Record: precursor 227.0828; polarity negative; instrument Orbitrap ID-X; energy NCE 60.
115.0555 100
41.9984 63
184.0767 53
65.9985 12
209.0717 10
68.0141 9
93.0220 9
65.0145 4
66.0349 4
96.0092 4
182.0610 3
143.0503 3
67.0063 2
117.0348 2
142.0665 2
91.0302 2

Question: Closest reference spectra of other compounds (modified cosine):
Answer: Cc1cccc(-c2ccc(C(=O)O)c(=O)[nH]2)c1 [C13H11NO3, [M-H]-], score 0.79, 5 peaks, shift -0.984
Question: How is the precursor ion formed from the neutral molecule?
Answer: [M-H]-
Question: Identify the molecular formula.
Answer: C13H12N2O2
Question: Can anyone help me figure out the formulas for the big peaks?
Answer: 209.0717 C13H9N2O-, 184.0767 C12H10NO-, 182.0610 C12H8NO-, 93.0220 C5H3NO-, 66.0349 C4H4N-, 41.9984 CNO-
Question: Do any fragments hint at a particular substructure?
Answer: 41.9984 = cyanate
Question: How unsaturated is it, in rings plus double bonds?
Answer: 9
Question: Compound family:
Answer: Organoheterocyclic compounds > Pyridines and derivatives > Pyridinecarboxylic acids and derivatives
Question: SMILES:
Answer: NC(=O)c1c[nH]c(Cc2ccccc2)cc1=O
Question: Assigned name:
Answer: Aspernigrin A
Question: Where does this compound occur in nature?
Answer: Aspergillus niger
